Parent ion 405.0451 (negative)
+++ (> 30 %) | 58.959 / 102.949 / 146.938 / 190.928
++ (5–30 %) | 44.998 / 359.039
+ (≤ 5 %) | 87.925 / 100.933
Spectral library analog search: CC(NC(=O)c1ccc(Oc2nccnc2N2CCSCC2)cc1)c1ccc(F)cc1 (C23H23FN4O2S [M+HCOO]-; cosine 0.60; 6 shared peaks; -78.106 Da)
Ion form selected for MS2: [M+HCOO]-
Formula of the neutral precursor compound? C17H17BrN2O2
What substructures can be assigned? amide, benzene ring, aryl bromide
Tentative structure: CCCC(=O)Nc1cccc(NC(=O)c2ccccc2Br)c1
MS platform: Orbitrap ID-X, MSn scans merged into one pseudo-MS2
CE: stepped or merged NCE 15/20/40/60
